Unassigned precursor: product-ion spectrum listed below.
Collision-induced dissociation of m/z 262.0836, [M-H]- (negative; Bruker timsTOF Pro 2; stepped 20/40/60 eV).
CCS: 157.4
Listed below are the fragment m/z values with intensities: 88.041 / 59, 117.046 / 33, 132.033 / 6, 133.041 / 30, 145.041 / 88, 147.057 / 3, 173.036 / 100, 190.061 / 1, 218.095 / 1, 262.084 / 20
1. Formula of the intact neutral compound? C12H13N3O4
2. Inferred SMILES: CC(NC(=O)Cn1c(=O)[nH]c2ccccc21)C(=O)O
